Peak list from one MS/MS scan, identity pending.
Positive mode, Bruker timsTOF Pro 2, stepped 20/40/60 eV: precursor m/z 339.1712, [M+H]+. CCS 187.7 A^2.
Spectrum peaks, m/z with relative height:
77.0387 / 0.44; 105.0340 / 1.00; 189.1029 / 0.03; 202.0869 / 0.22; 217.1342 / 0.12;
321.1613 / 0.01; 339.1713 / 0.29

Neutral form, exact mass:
338.1630
PRECURSOR_FORMULA:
C20H23N2O3+
Which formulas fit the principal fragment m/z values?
217.1342 C13H17N2O+; 202.0869 C12H12NO2+; 105.0340 C7H5O+; 77.0387 C6H5+
What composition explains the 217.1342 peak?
C13H17N2O+
Structurally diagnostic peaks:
105.0340 = benzoyl; 77.0387 = phenyl
Give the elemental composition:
C20H22N2O3
Elucidated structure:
CCOc1cccc(NC(=O)C2CCN(C(=O)c3ccccc3)C2)c1
